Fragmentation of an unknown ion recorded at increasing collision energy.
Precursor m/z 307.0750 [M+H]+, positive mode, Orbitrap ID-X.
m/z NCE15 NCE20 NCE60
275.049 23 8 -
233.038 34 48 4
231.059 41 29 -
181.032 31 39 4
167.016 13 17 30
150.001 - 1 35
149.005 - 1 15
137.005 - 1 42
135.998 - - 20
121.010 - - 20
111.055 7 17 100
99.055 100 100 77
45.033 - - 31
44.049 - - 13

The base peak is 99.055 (C4H7N2O+) when the collision energy is low and 111.055 (C5H7N2O+) when it is high.
{"formula": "C14H14N2O4S", "smiles": "O(C)C(=O)c1ccccc1SCC(=O)Nc1cc(C)on1"}
